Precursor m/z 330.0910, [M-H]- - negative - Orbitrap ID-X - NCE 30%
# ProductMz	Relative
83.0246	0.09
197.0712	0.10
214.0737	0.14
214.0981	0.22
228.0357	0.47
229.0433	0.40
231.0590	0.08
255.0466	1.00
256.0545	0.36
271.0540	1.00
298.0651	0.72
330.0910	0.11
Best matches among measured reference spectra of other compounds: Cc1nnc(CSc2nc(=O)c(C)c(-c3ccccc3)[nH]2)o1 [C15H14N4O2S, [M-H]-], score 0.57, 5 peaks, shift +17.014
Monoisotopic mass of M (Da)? 331.0991
Which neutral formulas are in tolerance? C19H13F4N (-0.4 ppm), C16H17N3O3S (-2.4 ppm), C10H16F3N3O6 (-2.5 ppm), C16H14FN3O4 (+4.4 ppm); 34 CHNOPSFCl formulas within 5 ppm
MolecularFormula: C16H17N3O3S
Note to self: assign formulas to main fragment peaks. 298.0651 C15H12N3O2S-; 271.0540 C14H11N2O2S-; 256.0545 C13H10N3OS-; 231.0590 C12H11N2OS-; 229.0433 C12H9N2OS-; 228.0357 C12H8N2OS-
Assigned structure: COc1cccc2c1N(C(=O)c1csc(NC(C)=O)n1)CCC2
